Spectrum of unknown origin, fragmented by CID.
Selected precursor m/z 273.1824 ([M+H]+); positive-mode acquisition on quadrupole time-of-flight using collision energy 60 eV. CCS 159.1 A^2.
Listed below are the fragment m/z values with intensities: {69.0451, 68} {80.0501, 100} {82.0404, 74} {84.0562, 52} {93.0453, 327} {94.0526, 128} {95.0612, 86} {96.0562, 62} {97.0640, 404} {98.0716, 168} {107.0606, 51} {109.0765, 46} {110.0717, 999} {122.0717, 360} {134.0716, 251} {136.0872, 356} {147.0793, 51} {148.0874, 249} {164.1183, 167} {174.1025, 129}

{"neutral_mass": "272.1749", "precursor_ion": "C14H21N6+", "fragments": "136.0872 C7H10N3+; 122.0717 C6H8N3+; 110.0717 C5H8N3+; 97.0640 C4H7N3+; 93.0453 C5H5N2+", "formula": "C14H20N6", "rdbe": "8", "groups": "piperidine, pyrimidine", "smiles": "C1CC(Cc2nncn2C)CCN1c1nccc(C)n1"}
